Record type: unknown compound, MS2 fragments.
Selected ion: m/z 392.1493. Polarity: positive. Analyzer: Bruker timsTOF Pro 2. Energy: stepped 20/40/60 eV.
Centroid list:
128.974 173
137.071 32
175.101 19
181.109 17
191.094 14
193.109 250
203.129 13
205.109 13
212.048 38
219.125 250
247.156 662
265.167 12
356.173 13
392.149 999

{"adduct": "[M+H]+", "fragments": "247.156 C13H19N4O+, 219.125 C11H15N4O+, 212.048 C10H11ClNO2+, 193.109 C9H13N4O+, 128.974 C5H2ClO2+", "formula": "C18H22ClN5O3", "smiles": "O=C(NC1CCCN(c2cc(N3CCOCC3)ncn2)C1)c1ccoc1Cl", "name": "2-chloro-N-{1-[6-(morpholin-4-yl)pyrimidin-4-yl]piperidin-3-yl}furan-3-carboxamide"}
